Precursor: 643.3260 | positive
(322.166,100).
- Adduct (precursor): [2M+H]+
- Monoisotopic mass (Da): 321.1590
- what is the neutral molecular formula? C18H19N5O
- Elemental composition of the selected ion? C36H39N10O2+
- Instrument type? Bruker timsTOF Pro 2
- Which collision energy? 40 eV
- Collision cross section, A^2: 240.5
